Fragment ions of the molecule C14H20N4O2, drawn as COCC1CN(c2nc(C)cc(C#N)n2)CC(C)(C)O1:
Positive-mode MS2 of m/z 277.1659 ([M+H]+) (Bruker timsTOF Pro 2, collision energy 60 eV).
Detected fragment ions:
strong (>30%): 91.029 118.041 147.067 105.045 185.083 120.056 159.068 93.045 171.067
medium (5-30%): 78.035 135.067 173.083 77.039 158.069 108.056 161.083
Collision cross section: 164.1
